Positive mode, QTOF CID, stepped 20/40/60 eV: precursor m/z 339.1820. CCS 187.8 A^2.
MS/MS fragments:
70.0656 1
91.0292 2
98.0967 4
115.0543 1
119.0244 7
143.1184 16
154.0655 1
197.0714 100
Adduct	[M+H]+
Formula	C19H22N4O2
Smiles	CCN1CCCC(NC(=O)Nc2ccnc(-c3ccccc3)c2)C1=O
Name	3-(1-ethyl-2-oxopiperidin-3-yl)-1-(2-phenylpyridin-4-yl)urea
